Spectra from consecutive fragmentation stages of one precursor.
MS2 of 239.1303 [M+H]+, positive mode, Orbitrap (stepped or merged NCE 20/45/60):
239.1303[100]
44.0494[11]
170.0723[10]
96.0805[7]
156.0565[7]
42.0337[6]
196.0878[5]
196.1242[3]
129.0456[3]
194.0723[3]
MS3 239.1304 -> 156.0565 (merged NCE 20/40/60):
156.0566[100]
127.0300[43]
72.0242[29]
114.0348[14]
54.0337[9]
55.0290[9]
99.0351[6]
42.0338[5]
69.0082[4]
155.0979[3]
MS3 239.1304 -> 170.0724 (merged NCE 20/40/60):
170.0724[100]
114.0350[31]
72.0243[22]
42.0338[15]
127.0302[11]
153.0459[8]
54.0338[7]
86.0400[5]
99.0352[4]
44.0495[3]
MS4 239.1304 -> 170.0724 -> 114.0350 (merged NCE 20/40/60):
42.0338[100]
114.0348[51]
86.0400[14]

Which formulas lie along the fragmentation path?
C11H16FN4O+ -(C5H9N)-> C6H7FN3O+
C11H16FN4O+ -(C4H7N)-> C7H9FN3O+ -(C2H4N2)-> C5H5FNO+
- Give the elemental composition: C11H15FN4O
- Report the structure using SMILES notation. Cc1nc(N2CC3CNCC3C2)[nH]c(=O)c1F
